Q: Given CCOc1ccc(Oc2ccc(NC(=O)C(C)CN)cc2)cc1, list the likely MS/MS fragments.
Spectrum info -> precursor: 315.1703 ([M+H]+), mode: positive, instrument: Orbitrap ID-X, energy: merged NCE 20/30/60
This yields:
mz,intensity,formula
81.033,7,C5H5O+
86.060,3,C4H8NO+
93.057,13,C6H7N+
109.028,41,C6H5O2+
157.065,5,C11H9O+
201.079,5,C12H11NO2+
230.118,100,C14H16NO2+
268.134,6,C17H18NO2+
315.171,4,C18H23N2O3+
